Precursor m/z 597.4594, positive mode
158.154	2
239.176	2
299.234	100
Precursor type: [2M+H]+
Molecular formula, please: C16H30N2O3
Groups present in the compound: methoxy; urea
Best-matching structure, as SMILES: COC1CCC(NC(=O)NC2CCC(OC(C)C)CC2)C1
What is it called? 3-(3-methoxycyclopentyl)-1-[4-(propan-2-yloxy)cyclohexyl]urea
Instrument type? Bruker timsTOF Pro 2
Which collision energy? 20 eV
Collision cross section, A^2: 268.4
